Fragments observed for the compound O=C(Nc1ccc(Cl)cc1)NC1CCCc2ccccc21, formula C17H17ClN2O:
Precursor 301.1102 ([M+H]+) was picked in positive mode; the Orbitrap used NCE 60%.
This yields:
+++ [30-100%]:
131.085 [C10H11+]
++ [5-30%]:
91.054 [C7H7+] 93.057 [C6H7N+] 128.026 [C6H7ClN+] 129.070 [C10H9+]
+ [0-5%]:
116.062 [C9H8+] 126.010 [C6H5ClN+] 171.032 [C7H8ClN2O+]
